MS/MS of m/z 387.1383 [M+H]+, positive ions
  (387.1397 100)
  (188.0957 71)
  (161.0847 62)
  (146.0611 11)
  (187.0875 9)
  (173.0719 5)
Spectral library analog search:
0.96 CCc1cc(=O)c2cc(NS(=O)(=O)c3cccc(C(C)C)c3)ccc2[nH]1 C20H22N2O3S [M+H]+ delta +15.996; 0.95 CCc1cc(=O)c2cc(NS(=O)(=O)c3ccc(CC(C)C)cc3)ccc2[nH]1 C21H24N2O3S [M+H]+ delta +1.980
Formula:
C20H22N2O4S
Calculated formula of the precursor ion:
C20H23N2O4S+
Please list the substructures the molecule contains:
methoxy, aniline nitrogen, sulfonamide, benzene ring, pyridine
Which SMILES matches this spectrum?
CCc1cc(=O)c2cc(NS(=O)(=O)c3cc(C)c(OC)c(C)c3)ccc2[nH]1
Which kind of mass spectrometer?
Bruker timsTOF Pro 2
Which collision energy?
stepped 20/40/60 eV
CCS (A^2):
199.6
